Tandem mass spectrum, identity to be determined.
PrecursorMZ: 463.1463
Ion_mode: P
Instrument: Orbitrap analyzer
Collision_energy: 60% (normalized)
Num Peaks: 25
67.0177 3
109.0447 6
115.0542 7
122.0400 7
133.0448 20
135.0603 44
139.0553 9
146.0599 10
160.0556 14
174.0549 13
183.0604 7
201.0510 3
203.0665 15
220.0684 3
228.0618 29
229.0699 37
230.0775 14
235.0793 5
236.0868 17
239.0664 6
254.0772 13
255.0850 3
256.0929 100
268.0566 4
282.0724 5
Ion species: [M+H]+. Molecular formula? C26H20F2N2O4. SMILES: C1(c2ccc(F)cc2)(c2ccc(F)cc2)NC(C(=O)OC)C2C(=O)N(c3ccccc3)C(=O)C21.
